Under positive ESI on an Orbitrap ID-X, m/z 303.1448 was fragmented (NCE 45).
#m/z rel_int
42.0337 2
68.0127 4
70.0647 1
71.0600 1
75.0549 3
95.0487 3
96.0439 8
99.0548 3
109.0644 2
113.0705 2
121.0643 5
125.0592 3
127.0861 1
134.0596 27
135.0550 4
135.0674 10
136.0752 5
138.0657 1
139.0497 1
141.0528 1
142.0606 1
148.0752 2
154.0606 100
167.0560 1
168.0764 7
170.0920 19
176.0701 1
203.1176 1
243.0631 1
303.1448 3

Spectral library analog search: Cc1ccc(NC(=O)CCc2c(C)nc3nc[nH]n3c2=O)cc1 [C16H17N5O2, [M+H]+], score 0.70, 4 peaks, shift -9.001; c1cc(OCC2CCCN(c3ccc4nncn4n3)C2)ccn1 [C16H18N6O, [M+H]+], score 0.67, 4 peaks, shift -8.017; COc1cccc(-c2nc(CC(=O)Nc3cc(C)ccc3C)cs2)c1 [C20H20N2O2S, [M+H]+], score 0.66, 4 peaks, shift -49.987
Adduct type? [M+H]+
Exact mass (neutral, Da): 302.1379
Formulas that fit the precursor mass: C15H18N4O3 (-1.2 ppm), C14H26Cl2F2 (-1.5 ppm), C12H24F2O4S (+3.9 ppm); 18 CHNOPSFCl formulas within 5 ppm
Provide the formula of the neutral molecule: C15H18N4O3
Note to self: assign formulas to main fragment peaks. 170.0920 C7H12N3O2+; 168.0764 C7H10N3O2+; 154.0606 C6H8N3O2+; 136.0752 C8H10NO+; 134.0596 C8H8NO+
Assigned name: 4-methoxybenzaldehyde ethyl(1-methyl-2,6-dioxo-1,2,3,6-tetrahydropyrimidin-4-yl)hydrazone
Predicted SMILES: CCN(N=Cc1ccc(OC)cc1)c1cc(=O)n(C)c(=O)[nH]1
